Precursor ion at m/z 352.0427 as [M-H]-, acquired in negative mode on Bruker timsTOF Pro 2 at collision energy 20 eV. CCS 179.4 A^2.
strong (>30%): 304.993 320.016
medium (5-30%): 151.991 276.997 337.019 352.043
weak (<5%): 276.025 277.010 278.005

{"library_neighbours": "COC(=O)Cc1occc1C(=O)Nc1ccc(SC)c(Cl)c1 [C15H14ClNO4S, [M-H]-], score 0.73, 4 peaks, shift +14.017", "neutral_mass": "353.0489", "candidate_formulas": "C16H16ClNO4S (+3.2 ppm), C16H17Cl2N3S (-5.8 ppm), C8H15Cl2F2N5O4 (+8.7 ppm); 120 CHNOPSFCl formulas within 10 ppm", "formula": "C16H16ClNO4S", "smiles": "COC(=O)C(NC(=O)Cc1ccsc1)c1ccc(OC)c(Cl)c1", "name": "methyl 2-(3-chloro-4-methoxyphenyl)-2-[2-(thiophen-3-yl)acetamido]acetate"}
